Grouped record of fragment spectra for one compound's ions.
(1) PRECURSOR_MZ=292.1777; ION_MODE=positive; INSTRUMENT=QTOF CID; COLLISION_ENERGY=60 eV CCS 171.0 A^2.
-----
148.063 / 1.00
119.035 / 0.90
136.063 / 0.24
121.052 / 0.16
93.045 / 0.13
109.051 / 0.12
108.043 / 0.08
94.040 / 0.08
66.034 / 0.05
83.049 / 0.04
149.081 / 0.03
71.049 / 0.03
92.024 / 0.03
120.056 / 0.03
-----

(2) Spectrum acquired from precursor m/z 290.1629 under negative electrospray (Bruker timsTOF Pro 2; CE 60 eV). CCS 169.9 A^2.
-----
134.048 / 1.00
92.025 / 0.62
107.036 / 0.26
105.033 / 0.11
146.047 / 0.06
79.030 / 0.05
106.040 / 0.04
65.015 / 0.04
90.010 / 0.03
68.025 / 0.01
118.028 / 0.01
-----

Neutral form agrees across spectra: 291.1704 from 292.1777 as [M+H]+; 291.1702 from 290.1629 as [M-H]-.
formula: C14H21N5O2
fragments: from the [M+H]+ precursor, 148.063 C6H6N5+, 136.063 C5H6N5+, 121.052 C5H5N4+, 119.035 C5H3N4+, 83.049 C5H7O+
smiles: CC(C)(CNc1ncnc2[nH]ncc12)C1(O)CCOCC1
